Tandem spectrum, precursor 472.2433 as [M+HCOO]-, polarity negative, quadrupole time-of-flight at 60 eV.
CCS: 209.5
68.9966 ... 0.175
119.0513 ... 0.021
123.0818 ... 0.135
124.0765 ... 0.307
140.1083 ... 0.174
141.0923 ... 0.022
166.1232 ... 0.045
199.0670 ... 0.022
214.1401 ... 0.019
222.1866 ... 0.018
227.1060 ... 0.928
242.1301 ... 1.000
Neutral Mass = 427.2447
Candidate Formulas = C22H32F3N3O2 (+1.0 ppm), C19H34ClN7O2 (-2.7 ppm), C21H38N3O2PS (+6.7 ppm), C24H39Cl2NO (+9.9 ppm), C15H35ClFN9S (+9.9 ppm); 67 CHNOPSFCl formulas within 10 ppm
Formula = C22H32F3N3O2
Groups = amide, trifluoromethyl
Smiles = Cn1ccc(C(NC(=O)C2CCC(NC(=O)CC3CCCCC3)CC2)C(F)(F)F)c1
